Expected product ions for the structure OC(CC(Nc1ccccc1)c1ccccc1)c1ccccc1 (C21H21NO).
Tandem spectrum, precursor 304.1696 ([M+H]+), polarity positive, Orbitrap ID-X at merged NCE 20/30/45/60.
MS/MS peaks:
DOMINANT (over 30%): 79.0538 [C6H7+] / 91.0538 [C7H7+] / 94.0647 [C6H8N+] / 105.0695 [C8H9+] / 107.0487 [C7H7O+] / 182.0962 [C13H12N+] / 304.1698 [C21H22NO+]
INTERMEDIATE (5 to 30%): 193.1009 [C15H13+]
MINOR (up to 5%): 95.0488
